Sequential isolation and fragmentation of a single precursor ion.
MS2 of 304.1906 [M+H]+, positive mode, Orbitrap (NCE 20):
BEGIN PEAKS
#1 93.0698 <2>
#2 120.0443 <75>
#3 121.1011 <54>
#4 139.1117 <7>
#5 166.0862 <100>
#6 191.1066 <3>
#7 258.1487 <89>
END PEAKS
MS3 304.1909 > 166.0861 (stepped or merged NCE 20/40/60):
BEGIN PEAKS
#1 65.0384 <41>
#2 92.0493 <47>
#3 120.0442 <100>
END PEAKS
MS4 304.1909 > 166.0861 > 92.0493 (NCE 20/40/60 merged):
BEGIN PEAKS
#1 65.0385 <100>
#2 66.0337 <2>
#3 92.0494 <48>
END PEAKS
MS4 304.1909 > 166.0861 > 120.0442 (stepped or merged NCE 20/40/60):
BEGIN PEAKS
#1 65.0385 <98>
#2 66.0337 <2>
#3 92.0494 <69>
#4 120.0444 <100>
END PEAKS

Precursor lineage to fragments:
C18H26NO3+ -(C9H14O)-> C9H12NO2+ -(C3H6O2)-> C6H6N+
C18H26NO3+ -(C9H14O)-> C9H12NO2+ -(C2H6O)-> C7H6NO+
Q: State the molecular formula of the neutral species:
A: C18H25NO3
Q: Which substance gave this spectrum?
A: ethyl 2-(3-cyclohexylpropanoylamino)benzoate
Q: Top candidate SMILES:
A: CCOC(=O)c1ccccc1NC(=O)CCC1CCCCC1
